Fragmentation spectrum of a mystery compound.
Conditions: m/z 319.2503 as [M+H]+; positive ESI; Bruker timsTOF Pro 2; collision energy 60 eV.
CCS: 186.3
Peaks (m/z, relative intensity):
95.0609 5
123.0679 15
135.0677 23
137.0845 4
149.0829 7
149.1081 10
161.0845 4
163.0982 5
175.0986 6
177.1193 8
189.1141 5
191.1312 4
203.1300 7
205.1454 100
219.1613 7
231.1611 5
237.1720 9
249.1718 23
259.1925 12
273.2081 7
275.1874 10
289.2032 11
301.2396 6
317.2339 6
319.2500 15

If [M+H]+ is correct, the neutral compound is 319.2503 - 1.0073 = 318.2430 Da.
A 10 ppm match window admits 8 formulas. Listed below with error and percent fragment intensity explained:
C15H31FN4O2 -0.3 ppm, 14%
C18H30N4O +3.3 ppm, 88%
C18H38S2 +4.8 ppm, 17%
C11H27FN10 +8.2 ppm, 14%
m/z 205.1454 -> C11H17N4+ (from C18H30N4O); no match within C18H38S2.
best_formula=C18H30N4O ppm_error=+3.3 rdbe=6
Observed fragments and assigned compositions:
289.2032 C16H25N4O+, loss of C2H6
275.1874 C15H23N4O+, loss of C3H8
259.1925 C15H23N4+, loss of C3H8O
249.1718 C13H21N4O+, loss of C5H10
237.1720 C12H21N4O+, loss of C6H10
205.1454 C11H17N4+, loss of C7H14O
203.1300 C11H15N4+, loss of C7H16O
135.0677 C6H7N4+, loss of C12H24O
123.0679 C5H7N4+, loss of C13H24O
Q: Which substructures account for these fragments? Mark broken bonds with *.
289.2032 *CC1(O)CCN(c2cc(N3CCCC(C)C3)ncn2)CC1
275.1874 *C1(O)CCN(c2cc(N3CCCC(C)C3)ncn2)CC1
259.1925 *C1(*)CCN(c2cc(N3CCCC(C)C3)ncn2)CC1
237.1720 *N(*)c1cc(N2CCC(O)(CCC)CC2)ncn1
Identification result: 1-[6-(3-methylpiperidin-1-yl)pyrimidin-4-yl]-4-propylpiperidin-4-ol (C18H30N4O) with SMILES CCCC1(O)CCN(c2cc(N3CCCC(C)C3)ncn2)CC1.
